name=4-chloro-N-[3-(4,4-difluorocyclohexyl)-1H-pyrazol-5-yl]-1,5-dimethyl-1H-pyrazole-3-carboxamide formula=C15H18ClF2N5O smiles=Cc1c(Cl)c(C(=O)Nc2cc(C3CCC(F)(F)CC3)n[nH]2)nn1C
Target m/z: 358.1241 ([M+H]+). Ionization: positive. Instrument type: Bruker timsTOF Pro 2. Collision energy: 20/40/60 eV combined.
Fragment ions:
87.9957; 0.02 | 157.0170; 1.00 | 248.0705; 0.13 | 320.1082; 0.14 | 338.1186; 0.23 | 358.1250; 0.41
CCS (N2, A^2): 189.2
